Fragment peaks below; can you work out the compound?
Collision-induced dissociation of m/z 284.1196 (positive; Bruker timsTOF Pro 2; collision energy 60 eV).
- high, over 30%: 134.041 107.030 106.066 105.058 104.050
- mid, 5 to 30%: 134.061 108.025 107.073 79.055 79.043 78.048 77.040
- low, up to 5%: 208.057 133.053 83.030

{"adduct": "[M+H]+", "formula": "C16H14FN3O", "rdbe": "11", "groups": "amide; aniline nitrogen; nitrile; benzene ring; aryl fluoride", "smiles": "Cc1c(NCc2cc(C#N)ccc2F)cccc1C(N)=O", "name": "3-{[(5-cyano-2-fluorophenyl)methyl]amino}-2-methylbenzamide"}
